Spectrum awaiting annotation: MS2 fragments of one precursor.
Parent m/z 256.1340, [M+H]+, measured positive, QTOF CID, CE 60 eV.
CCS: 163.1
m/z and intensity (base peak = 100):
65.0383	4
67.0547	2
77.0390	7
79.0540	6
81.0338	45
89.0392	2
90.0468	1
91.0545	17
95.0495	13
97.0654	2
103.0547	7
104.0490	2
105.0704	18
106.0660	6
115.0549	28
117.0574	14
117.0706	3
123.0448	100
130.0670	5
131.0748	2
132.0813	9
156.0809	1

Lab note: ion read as [M+H]+, so M = 256.1340 - 1.0073 = 255.1267 Da.
Candidate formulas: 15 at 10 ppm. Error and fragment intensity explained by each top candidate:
C9H17N7S +0.4 ppm, 84%
C13H18FNO3 -1.4 ppm, 90%
C16H17NO2 +3.1 ppm, 100%
The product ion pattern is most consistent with C16H17NO2 (mass error +3.1 ppm, RDBE 9).
Assigned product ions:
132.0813 C9H10N+, loss of C7H8O2
123.0448 C7H7O2+, loss of C9H11N
117.0574 C8H7N+, loss of C8H11O2
115.0549 C9H7+, loss of C7H11NO2
105.0704 C8H9+, loss of C8H9NO2
103.0547 C8H7+, loss of C8H11NO2
95.0495 C6H7O+, loss of C10H11NO
91.0545 C7H7+, loss of C9H11NO2; benzyl/tropylium
81.0338 C5H5O+, loss of C11H13NO
Product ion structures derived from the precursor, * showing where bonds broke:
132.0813 *Nc1ccc2c(c1)CCC2
123.0448 *C(=O)c1cc(C)oc1C
115.0549 *c1ccc2c(c1)CCC2
95.0495 *c1cc(C)oc1C
Formula C16H17NO2 - structure Cc1cc(C(=O)Nc2ccc3c(c2)CCC3)c(C)o1.
